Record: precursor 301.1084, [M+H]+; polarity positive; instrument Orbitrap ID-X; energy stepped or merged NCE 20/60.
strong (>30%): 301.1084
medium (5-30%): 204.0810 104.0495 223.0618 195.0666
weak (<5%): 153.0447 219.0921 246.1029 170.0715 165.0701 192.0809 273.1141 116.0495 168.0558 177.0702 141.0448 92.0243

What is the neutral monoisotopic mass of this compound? 300.1011. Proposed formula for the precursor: C18H13N4O+. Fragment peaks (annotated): 223.0618 C12H7N4O+, 195.0666 C11H7N4+. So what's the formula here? C18H12N4O. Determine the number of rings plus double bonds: 15. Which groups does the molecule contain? benzene ring; pyrimidine. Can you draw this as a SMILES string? c1(-c2[nH]c3ncnc(=O)c-3nc2-c2ccccc2)ccccc1. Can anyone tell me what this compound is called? 6,7-diphenylpteridin-4-ol.
